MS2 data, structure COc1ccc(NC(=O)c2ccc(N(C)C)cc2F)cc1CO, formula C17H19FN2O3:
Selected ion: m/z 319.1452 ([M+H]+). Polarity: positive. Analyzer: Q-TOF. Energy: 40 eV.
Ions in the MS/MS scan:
166.067 100
138.071 6
137.064 5
CCS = 177.2
